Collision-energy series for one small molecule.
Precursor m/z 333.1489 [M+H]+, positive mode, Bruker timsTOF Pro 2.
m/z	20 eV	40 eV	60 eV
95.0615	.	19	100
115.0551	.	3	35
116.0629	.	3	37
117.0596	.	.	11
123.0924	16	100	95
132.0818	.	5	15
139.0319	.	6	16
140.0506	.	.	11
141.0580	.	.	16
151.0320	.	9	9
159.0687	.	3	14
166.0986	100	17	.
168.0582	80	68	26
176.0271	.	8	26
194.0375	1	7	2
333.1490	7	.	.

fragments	176.0271 C10H7ClN+; 168.0582 C9H11ClN+; 141.0580 C10H7N+; 140.0506 C10H6N+; 139.0319 C8H8Cl+; 132.0818 C9H10N+; 123.0924 C7H11N2+; 117.0596 C8H7N+
formula	C17H21ClN4O
smiles	Cc1cc(CC(C)NC(=O)N2CCc3c(Cl)cccc3C2)n[nH]1
